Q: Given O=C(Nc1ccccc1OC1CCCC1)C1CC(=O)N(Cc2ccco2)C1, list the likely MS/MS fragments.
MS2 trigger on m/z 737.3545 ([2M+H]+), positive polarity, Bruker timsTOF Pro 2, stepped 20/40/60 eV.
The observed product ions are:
Tall (above 30% of base peak): [81.034 [C5H5O+], 233.093 [C12H13N2O3+], 301.119 [C16H17N2O4+], 369.182 [C21H25N2O4+]]
Medium (5-30%): [186.056 [C11H8NO2+], 204.066 [C11H10NO3+], 215.082 [C12H11N2O2+], 301.155 [C17H21N2O3+], 302.137]
Short (below 5%): [272.128 [C16H18NO3+]]
Ion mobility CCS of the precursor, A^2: 270.8
